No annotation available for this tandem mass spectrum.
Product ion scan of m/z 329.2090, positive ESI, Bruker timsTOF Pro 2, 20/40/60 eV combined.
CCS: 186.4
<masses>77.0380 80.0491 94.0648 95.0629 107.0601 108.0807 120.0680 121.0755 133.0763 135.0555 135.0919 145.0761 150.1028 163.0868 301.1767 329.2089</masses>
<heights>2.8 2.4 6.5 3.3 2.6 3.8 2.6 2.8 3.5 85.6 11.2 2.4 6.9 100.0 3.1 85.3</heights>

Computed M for [M+H]+: 329.2090 - 1.0073 = 328.2017
Tolerance 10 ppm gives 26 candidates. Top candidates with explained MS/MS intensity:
C17H24N6O +1.7 ppm, 99%
C14H25FN6O2 -1.8 ppm, 98%
C15H29N4O2P -3.3 ppm, 99%
C14H28N6OS -8.6 ppm, 98%
C17H29FN2OS +9.9 ppm, 99%
Coverage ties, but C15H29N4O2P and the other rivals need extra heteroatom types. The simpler C17H24N6O is right (+1.7 ppm; RDBE 9).
Fragment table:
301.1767 C15H21N6O+, loss of ethylene (C2H4)
163.0868 C9H11N2O+, loss of C8H14N4
150.1028 C8H12N3+, loss of C9H13N3O
135.0919 C8H11N2+, loss of C9H14N4O
135.0555 C7H7N2O+, loss of C10H18N4
133.0763 C8H9N2+, loss of C9H16N4O
Substructure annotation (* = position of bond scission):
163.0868 *C(=O)c1cn(C)nc1C1CCC1
150.1028 *Cc1nnc2n1CCCCC2
135.0919 *c1cn(C)nc1C1CCC1
133.0763 *c1cn(C)nc1C1CCC1
Taken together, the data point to Cn1cc(C(=O)NCc2nnc3n2CCCCC3)c(C2CCC2)n1 (C17H24N6O).
